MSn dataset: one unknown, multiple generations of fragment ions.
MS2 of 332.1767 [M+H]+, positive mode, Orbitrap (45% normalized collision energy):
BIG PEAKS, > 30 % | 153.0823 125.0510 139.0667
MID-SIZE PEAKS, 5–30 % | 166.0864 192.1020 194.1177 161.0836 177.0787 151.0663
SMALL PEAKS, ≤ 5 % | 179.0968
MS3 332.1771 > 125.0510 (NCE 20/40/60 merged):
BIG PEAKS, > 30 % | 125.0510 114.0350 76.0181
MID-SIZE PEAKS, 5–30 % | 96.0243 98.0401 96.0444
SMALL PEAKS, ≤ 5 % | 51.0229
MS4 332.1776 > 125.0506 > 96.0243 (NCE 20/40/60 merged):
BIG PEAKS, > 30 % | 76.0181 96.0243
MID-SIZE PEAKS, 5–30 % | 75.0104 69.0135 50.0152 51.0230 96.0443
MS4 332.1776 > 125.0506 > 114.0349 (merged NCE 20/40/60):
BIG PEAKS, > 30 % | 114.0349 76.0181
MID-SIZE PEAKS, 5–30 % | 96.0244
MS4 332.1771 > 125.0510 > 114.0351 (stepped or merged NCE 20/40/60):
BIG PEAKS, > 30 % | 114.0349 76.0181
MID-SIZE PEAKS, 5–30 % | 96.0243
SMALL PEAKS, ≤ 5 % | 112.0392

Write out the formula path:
C18H23FN3O2+ -(C12H17NO2)-> C6H6FN2+ -(CH3N)-> C5H3FN+
Top-ranked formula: C18H22FN3O2
SMILES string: c1(N2CCCN(c3cccc(F)n3)CC2)cc(OC)cc(OC)c1
